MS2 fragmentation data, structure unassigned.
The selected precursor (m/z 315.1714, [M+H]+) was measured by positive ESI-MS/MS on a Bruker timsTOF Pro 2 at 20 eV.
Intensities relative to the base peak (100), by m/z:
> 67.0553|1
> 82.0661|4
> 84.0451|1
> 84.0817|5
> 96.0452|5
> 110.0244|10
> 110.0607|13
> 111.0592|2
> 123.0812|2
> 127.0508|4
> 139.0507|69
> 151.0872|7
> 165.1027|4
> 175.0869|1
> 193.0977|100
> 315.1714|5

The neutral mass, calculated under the [M+H]+ assumption, is 315.1714 - 1.0073 = 314.1641 Da.
Of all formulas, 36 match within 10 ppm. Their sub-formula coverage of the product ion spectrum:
C15H23FN2O4 -0.2 ppm, 97%
C18H22N2O3 +3.4 ppm, 97%
C12H23N6O2P +6.7 ppm, 97%
C15H26N2O3S -7.3 ppm, 97%
Result: C18H22N2O3 (+3.4 ppm, RDBE 9). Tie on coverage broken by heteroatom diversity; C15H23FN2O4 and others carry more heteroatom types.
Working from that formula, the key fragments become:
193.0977 C10H13N2O2+, loss of C8H10O
151.0872 C8H11N2O+, loss of C10H12O2
139.0507 C6H7N2O2+, loss of C12H16O
110.0607 C6H8NO+, loss of C12H15NO2
110.0244 C5H4NO2+, loss of C13H19NO
Fragments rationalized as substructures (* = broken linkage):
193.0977 *C1CCN(C(=O)c2cc(C)on2)CC1
110.0607 *C(=O)N1CCC(*)CC1
110.0244 *C(=O)c1cc(C)on1
We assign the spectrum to 4-(2,5-dimethylphenoxy)-1-(5-methyl-1,2-oxazole-3-carbonyl)piperidine, formula C18H22N2O3, SMILES Cc1ccc(C)c(OC2CCN(C(=O)c3cc(C)on3)CC2)c1.
